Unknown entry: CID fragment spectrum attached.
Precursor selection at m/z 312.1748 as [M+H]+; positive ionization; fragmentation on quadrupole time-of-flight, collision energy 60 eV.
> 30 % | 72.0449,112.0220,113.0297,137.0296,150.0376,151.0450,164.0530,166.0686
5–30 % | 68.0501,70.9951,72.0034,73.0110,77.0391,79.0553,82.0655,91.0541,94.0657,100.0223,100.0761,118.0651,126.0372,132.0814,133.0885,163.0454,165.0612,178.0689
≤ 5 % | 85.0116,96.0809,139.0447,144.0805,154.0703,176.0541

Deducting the [M+H]+ adduct from the precursor gives 312.1748 - 1.0073 = 311.1675 Da.
Candidates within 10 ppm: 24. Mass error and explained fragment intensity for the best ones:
C15H25N3O2S +2.5 ppm, 100%
C12H23F2N3O4 +6.0 ppm, 78%
C17H23F2NO2 -6.9 ppm, 85%
C8H22FN9OS +7.4 ppm, 86%
C12H21N7O3 -9.8 ppm, 69%
Record: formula C15H25N3O2S; mass accuracy +2.5 ppm; RDBE 5; chosen by fragment support.
Fragment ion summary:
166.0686 C9H12NS+, loss of C6H14N2O2
164.0530 C9H10NS+, loss of C6H16N2O2
151.0450 C8H9NS+, loss of C7H17N2O2
150.0376 C8H8NS+, loss of C7H18N2O2
113.0297 C5H7NS+, loss of C10H19N2O2
112.0220 C5H6NS+, loss of C10H20N2O2
72.0449 C3H6NO+, loss of C12H20N2OS
Cleavage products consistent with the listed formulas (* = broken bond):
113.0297 *Cc1nc(C)cs1
112.0220 *Cc1nc(C)cs1
Final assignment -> N,N-diethyl-4-hydroxy-4-[(4-methyl-1,3-thiazol-2-yl)methyl]piperidine-1-carboxamide, C15H25N3O2S, CCN(CC)C(=O)N1CCC(O)(Cc2nc(C)cs2)CC1
